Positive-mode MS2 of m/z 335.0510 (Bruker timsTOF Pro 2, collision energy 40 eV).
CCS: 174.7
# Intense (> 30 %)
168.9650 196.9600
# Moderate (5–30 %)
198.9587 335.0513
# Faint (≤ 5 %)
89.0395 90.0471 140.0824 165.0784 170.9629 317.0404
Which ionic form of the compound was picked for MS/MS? [M+H]+
Mass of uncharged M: 334.0429
What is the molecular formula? C14H15BrN4O
Assign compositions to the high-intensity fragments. 317.0404 C14H14BrN4+, 196.9600 C8H6BrO+, 168.9650 C7H6Br+
Number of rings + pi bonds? 9
Groups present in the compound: amide; benzene ring; aryl bromide
Output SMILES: Cc1cc(Br)cc(C(=O)Nc2nnc3n2CCCC3)c1
What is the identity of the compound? 3-bromo-5-methyl-N-{5H,6H,7H,8H-[1,2,4]triazolo[4,3-a]pyridin-3-yl}benzamide
